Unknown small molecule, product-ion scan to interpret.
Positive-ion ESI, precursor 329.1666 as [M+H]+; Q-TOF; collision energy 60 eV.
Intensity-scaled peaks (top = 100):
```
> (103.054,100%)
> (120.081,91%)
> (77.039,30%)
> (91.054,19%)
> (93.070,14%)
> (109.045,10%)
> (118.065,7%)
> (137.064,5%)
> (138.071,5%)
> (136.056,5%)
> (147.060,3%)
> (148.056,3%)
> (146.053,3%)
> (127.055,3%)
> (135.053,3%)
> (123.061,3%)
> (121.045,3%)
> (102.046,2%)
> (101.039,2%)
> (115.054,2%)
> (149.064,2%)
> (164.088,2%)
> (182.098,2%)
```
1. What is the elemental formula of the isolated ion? C19H22FN2O2+
2. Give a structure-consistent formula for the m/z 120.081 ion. C8H10N+
3. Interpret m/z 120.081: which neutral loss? C11H12FNO2
4. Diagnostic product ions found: 120.081 = phenylalanine immonium; 109.045 = fluorobenzyl; 91.054 = benzyl/tropylium; 77.039 = phenyl
5. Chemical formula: C19H21FN2O2
6. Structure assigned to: (2S)-2-amino-1-[2-(3-fluorophenyl)morpholin-4-yl]-3-phenylpropan-1-one
7. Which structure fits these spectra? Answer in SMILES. NC(Cc1ccccc1)C(=O)N1CCOC(c2cccc(F)c2)C1
